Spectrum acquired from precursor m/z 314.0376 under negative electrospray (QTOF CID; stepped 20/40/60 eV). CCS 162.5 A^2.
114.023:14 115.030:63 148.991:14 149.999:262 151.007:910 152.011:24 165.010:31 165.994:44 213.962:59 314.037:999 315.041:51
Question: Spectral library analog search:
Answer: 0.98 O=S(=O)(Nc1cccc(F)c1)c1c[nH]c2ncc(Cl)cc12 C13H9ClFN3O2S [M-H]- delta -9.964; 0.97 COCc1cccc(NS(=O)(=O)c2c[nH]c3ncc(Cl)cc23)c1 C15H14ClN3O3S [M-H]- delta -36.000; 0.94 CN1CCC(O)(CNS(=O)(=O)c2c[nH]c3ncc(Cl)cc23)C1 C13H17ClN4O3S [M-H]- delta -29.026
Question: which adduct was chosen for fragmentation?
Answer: [M-H]-
Question: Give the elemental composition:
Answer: C12H14ClN3O3S
Question: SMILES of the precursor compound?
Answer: C=CC(COC)NS(=O)(=O)c1c[nH]c2ncc(Cl)cc12
Question: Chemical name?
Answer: 5-chloro-N-(1-methoxybut-3-en-2-yl)-1H-pyrrolo[2,3-b]pyridine-3-sulfonamide
